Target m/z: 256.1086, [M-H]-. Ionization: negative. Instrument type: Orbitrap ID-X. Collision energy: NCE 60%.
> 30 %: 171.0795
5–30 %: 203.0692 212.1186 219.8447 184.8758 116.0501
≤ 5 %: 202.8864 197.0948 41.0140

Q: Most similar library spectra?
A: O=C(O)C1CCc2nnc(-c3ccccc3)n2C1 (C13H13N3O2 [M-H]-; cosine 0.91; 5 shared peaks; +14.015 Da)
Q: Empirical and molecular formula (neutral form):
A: C14H15N3O2
Q: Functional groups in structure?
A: carboxylic acid, benzene ring
Q: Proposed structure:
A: Cc1cccc(-c2nnc3n2CC(C(=O)O)CC3)c1
